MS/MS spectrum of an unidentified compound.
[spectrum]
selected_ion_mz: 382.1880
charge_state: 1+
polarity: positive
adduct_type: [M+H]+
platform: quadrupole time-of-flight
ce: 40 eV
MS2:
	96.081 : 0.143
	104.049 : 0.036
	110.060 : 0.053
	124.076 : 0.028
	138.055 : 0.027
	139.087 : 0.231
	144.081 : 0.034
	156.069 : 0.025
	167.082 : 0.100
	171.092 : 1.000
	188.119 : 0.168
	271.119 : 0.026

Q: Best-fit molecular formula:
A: C20H23N5O3
Q: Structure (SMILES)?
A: CC1(C2CC2)NC(=O)N(CC(=O)NCCc2cnn(-c3ccccc3)c2)C1=O
